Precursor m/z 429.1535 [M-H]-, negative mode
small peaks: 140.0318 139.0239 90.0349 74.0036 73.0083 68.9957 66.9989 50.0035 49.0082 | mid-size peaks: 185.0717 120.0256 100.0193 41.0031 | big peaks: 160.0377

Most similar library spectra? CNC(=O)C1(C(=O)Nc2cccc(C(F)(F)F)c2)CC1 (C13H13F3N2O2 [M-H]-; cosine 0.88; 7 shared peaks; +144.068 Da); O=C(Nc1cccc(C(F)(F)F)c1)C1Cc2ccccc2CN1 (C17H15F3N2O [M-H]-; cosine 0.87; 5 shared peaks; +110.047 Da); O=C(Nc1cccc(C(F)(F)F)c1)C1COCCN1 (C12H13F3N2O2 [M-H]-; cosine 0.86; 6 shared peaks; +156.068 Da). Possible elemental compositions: C13H28Cl2N8O4 (-0.7 ppm), C21H32Cl2N2OS (-1.1 ppm), C22H21F3N4O2 (-2.1 ppm), C17H24F2N6O3S (+2.1 ppm), C12H25ClF2N10OS (+4.1 ppm); 100 CHNOPSFCl formulas within 5 ppm. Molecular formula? C22H21F3N4O2. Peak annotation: 185.0717 C11H9N2O-, 160.0377 C7H5F3N-, 120.0256 C7H3FN-, 100.0193 C7H2N-, 41.0031 C2HO-. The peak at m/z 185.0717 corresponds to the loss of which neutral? C11H11F3N2O. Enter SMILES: Cc1ccc(-c2ccc(=O)n(CCCNC(=O)Nc3cccc(C(F)(F)F)c3)n2)cc1. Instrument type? Orbitrap ID-X, MSn scans merged into one pseudo-MS2. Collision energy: stepped or merged NCE 20/30/40/60.
